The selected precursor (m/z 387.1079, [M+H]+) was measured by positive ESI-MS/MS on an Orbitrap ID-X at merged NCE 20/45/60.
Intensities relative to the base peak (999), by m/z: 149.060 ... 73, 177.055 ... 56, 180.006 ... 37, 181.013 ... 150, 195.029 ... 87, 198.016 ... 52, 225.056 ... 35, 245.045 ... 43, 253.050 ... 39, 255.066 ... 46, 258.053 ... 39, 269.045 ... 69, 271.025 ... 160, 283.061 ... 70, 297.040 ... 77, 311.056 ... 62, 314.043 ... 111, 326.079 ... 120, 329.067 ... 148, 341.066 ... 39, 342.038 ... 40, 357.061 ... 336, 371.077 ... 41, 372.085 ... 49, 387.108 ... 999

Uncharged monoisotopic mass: 386.1002
Which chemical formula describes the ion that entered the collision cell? C20H19O8+
Which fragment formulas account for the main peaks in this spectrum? 372.085 C19H16O8+, 371.077 C19H15O8+, 357.061 C18H13O8+, 329.067 C17H13O7+, 326.079 C18H14O6+, 311.056 C17H11O6+, 177.055 C10H9O3+, 149.060 C9H9O2+
State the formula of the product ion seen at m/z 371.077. C19H15O8+
Losses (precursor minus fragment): CH3 (a methyl radical) to 372.085
Formula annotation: C20H18O8
Unsaturation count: 12
What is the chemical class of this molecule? Isoflavonoids / O-methylated isoflavonoids
Natural-product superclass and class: Shikimates and Phenylpropanoids / Isoflavonoids
Functional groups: methoxy, benzene ring
What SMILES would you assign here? c1c(-c2coc3cc4c(c(OC)c3c2=O)OCO4)cc(OC)c(OC)c1OC
Compound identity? Irisflorentin
Name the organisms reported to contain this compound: Iris domestica, Iris tingitana, Iris tectorum, Iris potaninii and others
